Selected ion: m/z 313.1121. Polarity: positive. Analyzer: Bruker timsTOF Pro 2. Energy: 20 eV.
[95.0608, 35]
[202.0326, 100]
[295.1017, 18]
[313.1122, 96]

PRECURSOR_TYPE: [M+H]+
Molecular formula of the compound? C16H16N4OS
Report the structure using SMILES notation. C(=O)(NCCc1ncc[nH]1)c1ccc(-c2csc(C)n2)cc1
Structure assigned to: N-[2-(1H-imidazol-2-yl)ethyl]-4-(2-methyl-1,3-thiazol-4-yl)benzamide
